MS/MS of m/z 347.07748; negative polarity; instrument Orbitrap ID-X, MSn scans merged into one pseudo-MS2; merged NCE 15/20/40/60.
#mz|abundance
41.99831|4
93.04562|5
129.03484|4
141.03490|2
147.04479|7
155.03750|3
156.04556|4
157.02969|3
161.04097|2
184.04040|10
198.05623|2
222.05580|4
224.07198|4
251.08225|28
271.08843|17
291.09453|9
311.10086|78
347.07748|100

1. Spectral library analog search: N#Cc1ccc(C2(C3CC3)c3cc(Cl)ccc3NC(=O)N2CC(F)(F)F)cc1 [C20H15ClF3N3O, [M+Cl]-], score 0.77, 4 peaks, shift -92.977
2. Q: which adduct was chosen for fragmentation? [M+Cl]-
3. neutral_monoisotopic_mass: 312.1086
4. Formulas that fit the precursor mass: C20H18ClF (-0.1 ppm), C13H20N4OS2 (+0.7 ppm), C15H15F3N2O2 (-1.5 ppm), C12H22ClFN2O2S (+2.0 ppm), C8H12F4N8O (+3.4 ppm); 27 CHNOPSFCl formulas within 5 ppm
5. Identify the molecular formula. C15H15F3N2O2
6. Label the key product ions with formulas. 311.10086 C15H14F3N2O2-; 291.09453 C15H13F2N2O2-; 271.08843 C15H12FN2O2-; 147.04479 C9H7O2-; 93.04562 C5H5N2-
7. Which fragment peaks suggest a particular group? 41.99831 = cyanate
8. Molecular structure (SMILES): N#CCCCNC(=O)C1Cc2ccccc2OC1C(F)(F)F
